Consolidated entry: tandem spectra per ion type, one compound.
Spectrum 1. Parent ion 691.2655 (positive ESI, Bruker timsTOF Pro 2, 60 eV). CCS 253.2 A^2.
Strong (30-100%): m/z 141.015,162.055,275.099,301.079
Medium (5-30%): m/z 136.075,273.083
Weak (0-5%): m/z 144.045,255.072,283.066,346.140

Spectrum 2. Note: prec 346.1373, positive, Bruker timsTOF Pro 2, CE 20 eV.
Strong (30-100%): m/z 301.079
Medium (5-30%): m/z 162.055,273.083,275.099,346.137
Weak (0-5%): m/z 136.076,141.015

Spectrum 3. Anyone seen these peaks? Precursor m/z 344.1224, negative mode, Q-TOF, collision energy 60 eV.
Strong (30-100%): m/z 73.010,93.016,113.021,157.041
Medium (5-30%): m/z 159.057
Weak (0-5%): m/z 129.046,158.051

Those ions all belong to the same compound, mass 345.1291 from 691.2655 as [2M+H]+; 345.1300 from 346.1373 as [M+H]+; 345.1297 from 344.1224 as [M-H]-.
formula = C18H17F2N3O2
fragments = from the [M+H]+ precursor, 301.079 C16H11F2N2O2+, 275.099 C15H13F2N2O+, 273.083 C15H11F2N2O+, 141.015 C7H3F2O+
smiles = Fc1c(F)cccc1C(=O)Nc1ccc2c(c1)N(C(=O)NCC)CC2
